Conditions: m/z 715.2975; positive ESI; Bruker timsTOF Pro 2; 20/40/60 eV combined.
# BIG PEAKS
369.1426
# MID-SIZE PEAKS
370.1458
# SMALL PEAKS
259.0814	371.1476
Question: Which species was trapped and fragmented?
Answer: [2M+Na]+
Question: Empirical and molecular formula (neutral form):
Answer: C18H22N2O5
Question: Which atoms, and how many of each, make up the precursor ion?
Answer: C36H44N4NaO10+
Question: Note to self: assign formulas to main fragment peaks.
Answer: 369.1426 C18H22N2NaO5+
